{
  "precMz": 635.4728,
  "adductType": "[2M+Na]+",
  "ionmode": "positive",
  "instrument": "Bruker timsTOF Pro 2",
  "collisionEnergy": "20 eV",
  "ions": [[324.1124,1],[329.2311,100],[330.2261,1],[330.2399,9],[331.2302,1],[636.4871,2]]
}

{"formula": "C17H30N4O", "fragments": "329.2311 C17H30N4NaO+"}
